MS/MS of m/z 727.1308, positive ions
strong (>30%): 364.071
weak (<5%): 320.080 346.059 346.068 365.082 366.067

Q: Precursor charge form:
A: [2M+H]+
Q: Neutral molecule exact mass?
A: 363.0622
Q: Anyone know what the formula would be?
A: C16H14ClN3O5
Q: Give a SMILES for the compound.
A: O=C(O)c1ccc(CNC(=O)c2cc(N3CCNC3=O)ccc2Cl)o1
Q: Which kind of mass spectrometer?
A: Bruker timsTOF Pro 2
Q: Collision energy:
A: 20 eV
Q: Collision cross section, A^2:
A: 246.7
